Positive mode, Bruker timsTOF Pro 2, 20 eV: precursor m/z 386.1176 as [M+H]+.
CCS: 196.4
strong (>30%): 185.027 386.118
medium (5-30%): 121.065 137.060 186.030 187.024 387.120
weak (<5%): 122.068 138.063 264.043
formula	C19H19N3O4S
groups	methoxy; sulfonamide; benzene ring
smiles	c1cc(-c2nnc(NS(=O)(=O)c3ccc(OC)cc3C)o2)cc2c1CCC2
